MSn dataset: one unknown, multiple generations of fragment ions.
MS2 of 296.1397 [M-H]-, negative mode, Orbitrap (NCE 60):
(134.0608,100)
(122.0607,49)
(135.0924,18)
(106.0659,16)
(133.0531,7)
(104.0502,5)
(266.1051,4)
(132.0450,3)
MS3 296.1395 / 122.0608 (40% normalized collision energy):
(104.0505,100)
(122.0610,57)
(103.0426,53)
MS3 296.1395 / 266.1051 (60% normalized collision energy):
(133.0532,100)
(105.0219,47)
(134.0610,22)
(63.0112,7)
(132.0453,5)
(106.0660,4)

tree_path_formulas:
C17H18N3O2-, minus C10H10N2O gives C7H8NO-
C17H18N3O2-, minus CH4N gives C16H14N2O2-
{"formula": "C17H19N3O2", "smiles": "CNCc1ccc(NC(=O)c2c[nH]c3c2C(=O)CCC3)cc1"}
